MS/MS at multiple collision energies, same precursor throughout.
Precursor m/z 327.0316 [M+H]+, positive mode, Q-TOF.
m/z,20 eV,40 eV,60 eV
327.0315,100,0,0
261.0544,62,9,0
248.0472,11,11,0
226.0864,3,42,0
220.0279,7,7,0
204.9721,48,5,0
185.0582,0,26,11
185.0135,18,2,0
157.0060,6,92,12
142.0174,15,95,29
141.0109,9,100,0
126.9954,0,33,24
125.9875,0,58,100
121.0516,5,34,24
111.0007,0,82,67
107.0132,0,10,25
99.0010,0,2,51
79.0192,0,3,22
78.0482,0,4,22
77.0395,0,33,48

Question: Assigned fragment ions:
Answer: 248.0472 C11H10N3O2S+; 204.9721 C7H6ClO3S+; 185.0135 C5H5N4O2S+; 141.0109 C7H6ClO+; 121.0516 C5H5N4+; 77.0395 C6H5+
Question: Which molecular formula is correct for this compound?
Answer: C12H11ClN4O3S
Question: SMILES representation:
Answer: COc1ccc(S(=O)(=O)Nc2[nH]nc(C)c2C#N)cc1Cl
Question: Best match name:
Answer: 3-chloro-N-(4-cyano-3-methyl-1H-pyrazol-5-yl)-4-methoxybenzene-1-sulfonamide
